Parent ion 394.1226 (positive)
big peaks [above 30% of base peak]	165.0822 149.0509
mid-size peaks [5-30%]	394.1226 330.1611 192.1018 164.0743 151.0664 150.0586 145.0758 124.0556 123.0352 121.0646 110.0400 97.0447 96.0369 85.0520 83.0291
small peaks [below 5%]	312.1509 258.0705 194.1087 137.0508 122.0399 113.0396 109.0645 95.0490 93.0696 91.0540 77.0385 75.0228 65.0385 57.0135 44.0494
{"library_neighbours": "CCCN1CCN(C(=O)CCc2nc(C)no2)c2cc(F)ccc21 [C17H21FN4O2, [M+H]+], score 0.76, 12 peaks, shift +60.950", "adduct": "[M+H]+", "formula": "C18H20FN3O4S", "smiles": "Cc1cccc(OCC(=O)NCCN2c3cc(F)ccc3N(C)S2(=O)=O)c1", "instrument": "Orbitrap ID-X, MSn scans merged into one pseudo-MS2", "collision_energy": "merged NCE 20/30/40/60"}
